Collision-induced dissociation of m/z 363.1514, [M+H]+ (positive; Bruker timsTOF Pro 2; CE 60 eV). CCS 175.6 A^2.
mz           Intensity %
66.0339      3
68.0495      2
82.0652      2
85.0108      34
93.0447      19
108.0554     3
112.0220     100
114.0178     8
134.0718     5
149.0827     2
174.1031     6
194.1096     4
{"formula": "C15H19FN8S", "fragments": "112.0220 C5H6NS+", "smiles": "n12nnnc1ccc(N(C)CC1CC(F)CN1Cc1scnc1C)n2"}
